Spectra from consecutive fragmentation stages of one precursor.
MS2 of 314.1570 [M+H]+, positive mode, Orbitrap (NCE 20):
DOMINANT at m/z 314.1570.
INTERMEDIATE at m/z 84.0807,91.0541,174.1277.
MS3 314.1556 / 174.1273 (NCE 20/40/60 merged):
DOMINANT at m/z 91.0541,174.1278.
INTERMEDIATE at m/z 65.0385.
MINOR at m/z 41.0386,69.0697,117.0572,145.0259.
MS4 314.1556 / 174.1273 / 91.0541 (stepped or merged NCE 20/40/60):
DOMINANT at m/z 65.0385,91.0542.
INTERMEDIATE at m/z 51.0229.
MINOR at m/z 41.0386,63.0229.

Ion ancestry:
C19H24NOS+, minus C7H8OS gives C12H16N+, minus C5H9N gives C7H7+
1. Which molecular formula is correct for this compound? C19H23NOS
2. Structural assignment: CSc1ccc(OC2CCN(Cc3ccccc3)CC2)cc1
